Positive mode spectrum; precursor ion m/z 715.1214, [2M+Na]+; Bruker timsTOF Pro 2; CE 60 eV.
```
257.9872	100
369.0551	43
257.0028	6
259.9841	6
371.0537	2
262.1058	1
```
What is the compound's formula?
C13H18N2O5S2
Assign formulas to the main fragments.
369.0551 C13H18N2NaO5S2+; 257.0028 C7H10N2NaO3S2+
Suggested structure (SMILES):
CN(CC(=O)NC1(C(=O)O)CCCC1)S(=O)(=O)c1cccs1
Identify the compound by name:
1-[2-(N-methylthiophene-2-sulfonamido)acetamido]cyclopentane-1-carboxylic acid
